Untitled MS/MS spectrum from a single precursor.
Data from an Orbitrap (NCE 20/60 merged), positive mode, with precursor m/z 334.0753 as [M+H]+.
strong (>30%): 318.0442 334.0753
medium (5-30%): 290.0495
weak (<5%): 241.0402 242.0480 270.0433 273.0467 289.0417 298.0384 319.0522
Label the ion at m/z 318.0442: C15H10ClFN3O2+
How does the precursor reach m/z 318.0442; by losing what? CH4
What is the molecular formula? C16H13ClFN3O2
Class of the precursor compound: Diazanaphthalenes / Benzodiazines
Functional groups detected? methoxy; aniline nitrogen; benzene ring; pyrimidine; aryl fluoride; aryl chloride
Translate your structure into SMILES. COc1cc2ncnc(Nc3ccc(Cl)cc3F)c2cc1OC
